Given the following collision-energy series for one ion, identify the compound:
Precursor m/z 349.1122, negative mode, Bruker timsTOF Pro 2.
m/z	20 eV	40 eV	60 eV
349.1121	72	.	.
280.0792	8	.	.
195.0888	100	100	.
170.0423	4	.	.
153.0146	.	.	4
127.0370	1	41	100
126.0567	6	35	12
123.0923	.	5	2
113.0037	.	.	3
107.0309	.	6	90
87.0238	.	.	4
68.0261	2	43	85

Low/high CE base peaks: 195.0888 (C8H11N4O2-) / 127.0370 (C7H5F2-).
{"adduct": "[M-H]-", "fragments": "195.0888 C8H11N4O2-, 127.0370 C7H5F2-, 68.0261 C2H2N3-", "formula": "C16H16F2N4O3", "smiles": "O=C(Cc1cc(F)ccc1F)NC1CC(C(=O)O)CC1n1ccnn1"}
